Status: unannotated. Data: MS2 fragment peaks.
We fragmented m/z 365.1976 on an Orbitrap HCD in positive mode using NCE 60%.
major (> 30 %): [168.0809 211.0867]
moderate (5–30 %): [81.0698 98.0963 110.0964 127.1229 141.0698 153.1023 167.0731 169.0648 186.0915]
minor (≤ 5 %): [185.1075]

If [M+H]+ is correct, the neutral compound is 365.1976 - 1.0073 = 364.1903 Da.
My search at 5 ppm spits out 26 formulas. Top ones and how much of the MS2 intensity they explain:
C21H24N4O2 +1.1 ppm, 100%
C11H22F2N10O2 +2.2 ppm, 92%
C16H25ClN8 +3.4 ppm, 96%
The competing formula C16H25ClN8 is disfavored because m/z 153.1023, explained by C21H24N4O2 as C8H13N2O+, is not a subformula ion of it.
The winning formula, C21H24N4O2, shows a +1.1 ppm deviation and RDBE 12.
Interpretation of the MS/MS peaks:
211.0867 C13H11N2O+, loss of C8H14N2O
168.0809 C12H10N+, loss of C9H15N3O2
167.0731 C12H9N+, loss of C9H16N3O2
127.1229 C7H15N2+, loss of C14H10N2O2
110.0964 C7H12N+, loss of C14H13N3O2
98.0963 C6H12N+, loss of C15H13N3O2
81.0698 C6H9+, loss of C15H16N4O2
Annotation: c1cc(-c2ccccc2)c(C)nc1NC(=O)N1CC(=O)NC2CCCCC21, C21H24N4O2
